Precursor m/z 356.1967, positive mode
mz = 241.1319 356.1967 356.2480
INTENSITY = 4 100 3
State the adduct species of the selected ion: [M+H]+. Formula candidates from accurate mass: C18H27F2N3S (+0.1 ppm), C20H25N3O3 (-0.5 ppm), C17H29ClF3NO (+1.3 ppm), C17H26FN3O4 (-3.7 ppm); 19 CHNOPSFCl formulas within 5 ppm. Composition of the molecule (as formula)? C20H25N3O3. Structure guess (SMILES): COCC1(CNC(=O)c2cnccc2N(C)C)OCCc2ccccc21. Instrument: Orbitrap ID-X. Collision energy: NCE 20.
